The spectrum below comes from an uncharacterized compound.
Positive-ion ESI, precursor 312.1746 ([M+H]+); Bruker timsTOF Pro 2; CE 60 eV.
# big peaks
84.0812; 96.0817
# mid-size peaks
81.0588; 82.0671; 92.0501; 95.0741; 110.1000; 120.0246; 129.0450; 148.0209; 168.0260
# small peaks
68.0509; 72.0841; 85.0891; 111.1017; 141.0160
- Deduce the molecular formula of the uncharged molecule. C15H25N3O2S
- Inferred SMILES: CCN(CCCN1CCCC1)S(=O)(=O)c1cnccc1C
